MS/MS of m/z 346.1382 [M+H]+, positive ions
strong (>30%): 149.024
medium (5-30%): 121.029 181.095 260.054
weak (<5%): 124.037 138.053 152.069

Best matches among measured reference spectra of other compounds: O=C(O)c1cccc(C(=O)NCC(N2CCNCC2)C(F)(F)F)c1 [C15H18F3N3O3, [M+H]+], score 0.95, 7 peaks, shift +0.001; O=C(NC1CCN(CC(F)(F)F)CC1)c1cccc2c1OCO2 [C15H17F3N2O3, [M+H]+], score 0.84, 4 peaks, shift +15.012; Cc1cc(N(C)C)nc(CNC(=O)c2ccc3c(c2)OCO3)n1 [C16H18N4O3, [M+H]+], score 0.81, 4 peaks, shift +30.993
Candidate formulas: C10H16FN9O4 (0.0 ppm), C15H18F3N3O3 (+2.6 ppm), C13H23N5O2S2 (+4.7 ppm), C8H21F2N9S2 (-5.8 ppm); 67 CHNOPSFCl formulas within 10 ppm
Determine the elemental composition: C15H18F3N3O3
Can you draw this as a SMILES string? O=C(O)c1ccc(C(=O)NCC(N2CCNCC2)C(F)(F)F)cc1
Which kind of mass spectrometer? Bruker timsTOF Pro 2
CE: 40 eV
CCS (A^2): 177.7
